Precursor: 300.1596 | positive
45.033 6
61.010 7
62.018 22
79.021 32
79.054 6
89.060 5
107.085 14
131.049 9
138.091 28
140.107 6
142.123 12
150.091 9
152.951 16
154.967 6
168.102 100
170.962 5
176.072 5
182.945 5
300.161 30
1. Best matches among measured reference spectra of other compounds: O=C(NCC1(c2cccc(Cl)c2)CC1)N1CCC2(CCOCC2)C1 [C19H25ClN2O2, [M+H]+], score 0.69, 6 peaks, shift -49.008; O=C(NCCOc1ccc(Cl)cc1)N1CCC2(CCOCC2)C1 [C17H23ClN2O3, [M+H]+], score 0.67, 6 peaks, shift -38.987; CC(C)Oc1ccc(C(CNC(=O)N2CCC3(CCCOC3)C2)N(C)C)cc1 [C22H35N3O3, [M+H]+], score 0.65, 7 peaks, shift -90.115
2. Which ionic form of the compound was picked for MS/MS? [M+H-H2O]+
3. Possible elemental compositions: C18H23NO4 (+0.6 ppm), C8H21F2N7O4 (+1.8 ppm), C19H19N5 (-3.6 ppm), C19H24FNS (+4.9 ppm); 14 CHNOPSFCl formulas within 5 ppm
4. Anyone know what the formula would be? C18H23NO4
5. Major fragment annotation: 168.102 C9H14NO2+, 150.091 C9H12NO+, 142.123 C8H16NO+, 138.091 C8H12NO+, 131.049 C9H7O+, 107.085 C8H11+, 79.054 C6H7+, 45.033 C2H5O+
6. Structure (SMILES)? O=C(O)C(CC(=O)N1CCC2(CCOCC2)C1)c1ccccc1
7. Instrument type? Orbitrap ID-X
8. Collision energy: NCE 30%
